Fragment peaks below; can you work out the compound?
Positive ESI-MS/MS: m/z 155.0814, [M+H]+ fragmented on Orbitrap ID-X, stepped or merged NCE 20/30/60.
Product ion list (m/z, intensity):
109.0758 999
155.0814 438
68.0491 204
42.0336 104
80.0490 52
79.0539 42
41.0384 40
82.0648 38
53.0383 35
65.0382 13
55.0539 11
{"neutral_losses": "CH2O2 (formic acid (or H2O + CO)) to 109.0758", "formula": "C7H10N2O2", "smiles": "Cc1cc(C)n(CC(=O)O)n1"}
